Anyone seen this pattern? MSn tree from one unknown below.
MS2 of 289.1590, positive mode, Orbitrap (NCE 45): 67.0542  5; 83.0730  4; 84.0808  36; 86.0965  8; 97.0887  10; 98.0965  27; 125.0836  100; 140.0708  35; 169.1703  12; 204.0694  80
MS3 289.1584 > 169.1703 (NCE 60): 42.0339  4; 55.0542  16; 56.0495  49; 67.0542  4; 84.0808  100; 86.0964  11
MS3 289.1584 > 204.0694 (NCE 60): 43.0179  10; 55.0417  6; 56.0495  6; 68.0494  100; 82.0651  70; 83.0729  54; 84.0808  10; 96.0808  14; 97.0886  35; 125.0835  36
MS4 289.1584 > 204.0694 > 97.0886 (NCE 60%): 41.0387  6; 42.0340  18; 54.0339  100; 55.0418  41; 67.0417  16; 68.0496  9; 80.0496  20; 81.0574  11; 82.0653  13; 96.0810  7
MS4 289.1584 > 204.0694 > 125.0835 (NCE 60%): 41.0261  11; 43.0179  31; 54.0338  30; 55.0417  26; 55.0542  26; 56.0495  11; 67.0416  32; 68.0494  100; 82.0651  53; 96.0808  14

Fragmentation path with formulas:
C13H25N2O3S+ -(C3H4O3S)-> C10H21N2+
C13H25N2O3S+ -(C5H11N)-> C8H14NO3S+ -(C2H3O3S)-> C6H11N+
C13H25N2O3S+ -(C5H11N)-> C8H14NO3S+ -(CH3O2S)-> C7H11NO+
{"adduct": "[M+H]+", "formula": "C13H24N2O3S", "smiles": "CS(=O)(=O)CC(=O)N1CCCC1CN1CCCCC1"}
